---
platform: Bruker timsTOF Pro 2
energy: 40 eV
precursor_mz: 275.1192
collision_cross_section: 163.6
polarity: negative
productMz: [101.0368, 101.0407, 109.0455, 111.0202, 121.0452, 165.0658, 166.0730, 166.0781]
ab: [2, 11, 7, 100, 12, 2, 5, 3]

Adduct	[M-H]-
Neutral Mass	276.1274
Precursor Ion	C15H16FN2O2-
Fragments	121.0452 C8H6F-; 111.0202 C4H3N2O2-; 109.0455 C7H6F-
Formula	C15H17FN2O2
Rdbe	8
Groups	lactam; benzene ring; piperazine; aryl fluoride
Smiles	O=C1NC(CCC=C)C(=O)NC1Cc1cccc(F)c1
